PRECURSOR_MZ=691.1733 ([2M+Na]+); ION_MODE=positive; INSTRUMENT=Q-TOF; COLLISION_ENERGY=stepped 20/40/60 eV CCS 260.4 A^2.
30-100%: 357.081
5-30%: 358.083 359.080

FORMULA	C17H19ClN2OS
PRECURSOR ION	C34H38Cl2N4NaO2S2+
